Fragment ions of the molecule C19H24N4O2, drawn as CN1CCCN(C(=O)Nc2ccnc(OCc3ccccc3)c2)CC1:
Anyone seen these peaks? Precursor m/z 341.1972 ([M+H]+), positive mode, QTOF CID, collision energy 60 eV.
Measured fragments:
115.1240, 33; 113.0726, 3; 112.0785, 4; 91.0543, 100; 87.0923, 45; 72.0819, 13
CCS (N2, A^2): 262.5
